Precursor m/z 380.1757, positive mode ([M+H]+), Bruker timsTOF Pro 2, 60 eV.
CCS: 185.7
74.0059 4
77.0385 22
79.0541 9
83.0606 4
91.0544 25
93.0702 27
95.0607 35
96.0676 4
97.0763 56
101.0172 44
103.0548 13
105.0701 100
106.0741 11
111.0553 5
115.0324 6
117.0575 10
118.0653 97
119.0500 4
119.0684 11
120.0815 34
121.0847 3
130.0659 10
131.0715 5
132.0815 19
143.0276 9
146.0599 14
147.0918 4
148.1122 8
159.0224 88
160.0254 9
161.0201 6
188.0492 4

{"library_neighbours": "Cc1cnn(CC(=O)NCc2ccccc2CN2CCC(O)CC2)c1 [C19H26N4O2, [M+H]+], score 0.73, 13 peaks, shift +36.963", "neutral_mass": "379.1678", "candidate_formulas": "C17H25N5O3S (+1.6 ppm), C11H25ClF3N7O2 (-6.9 ppm), C14H27Cl2N7O (+7.9 ppm), C14H21N9O4 (-8.5 ppm); 76 CHNOPSFCl formulas within 10 ppm", "formula": "C17H25N5O3S", "precursor_ion": "C17H26N5O3S+", "smiles": "Cc1nc(S(=O)(=O)NCC(=O)NCc2ccccc2CN(C)C)cn1C"}
